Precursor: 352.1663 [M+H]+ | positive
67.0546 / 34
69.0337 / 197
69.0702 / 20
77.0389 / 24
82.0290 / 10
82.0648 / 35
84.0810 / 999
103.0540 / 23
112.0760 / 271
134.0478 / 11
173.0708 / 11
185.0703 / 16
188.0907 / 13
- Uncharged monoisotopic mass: 351.1583
- Deduce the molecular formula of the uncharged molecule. C20H21N3O3
- Fragment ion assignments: 112.0760 C6H10NO+; 84.0810 C5H10N+; 82.0648 C5H8N+; 69.0337 C4H5O+; 67.0546 C5H7+
- Proposed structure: C#CCOc1cccc(-c2noc(C3CCCN(C(=O)C4CC4)C3)n2)c1
- What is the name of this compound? 1-cyclopropanecarbonyl-3-{3-[3-(prop-2-yn-1-yloxy)phenyl]-1,2,4-oxadiazol-5-yl}piperidine
- Which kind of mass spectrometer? Bruker timsTOF Pro 2
- Energy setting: 60 eV
- Collision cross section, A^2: 183.8
